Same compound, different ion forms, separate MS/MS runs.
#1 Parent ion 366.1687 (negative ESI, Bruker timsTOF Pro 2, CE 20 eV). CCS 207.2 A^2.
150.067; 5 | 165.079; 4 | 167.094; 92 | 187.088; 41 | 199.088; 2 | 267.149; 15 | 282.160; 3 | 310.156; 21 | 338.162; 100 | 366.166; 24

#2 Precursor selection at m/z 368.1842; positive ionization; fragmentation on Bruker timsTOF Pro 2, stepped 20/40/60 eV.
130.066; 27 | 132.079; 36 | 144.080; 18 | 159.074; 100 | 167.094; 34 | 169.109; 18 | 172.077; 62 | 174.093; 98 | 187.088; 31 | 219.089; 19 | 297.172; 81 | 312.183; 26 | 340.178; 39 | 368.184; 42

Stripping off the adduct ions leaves 367.1760 from 366.1687 as [M-H]-, 367.1769 from 368.1842 as [M+H]+.
formula	C18H21N7O2
fragments	from the [M+H]+ precursor, 169.109 C7H13N4O+; 167.094 C7H11N4O+
smiles	CCc1ccccc1-n1cc(C(=O)N2CCCC(c3nc(=O)[nH][nH]3)C2)nn1
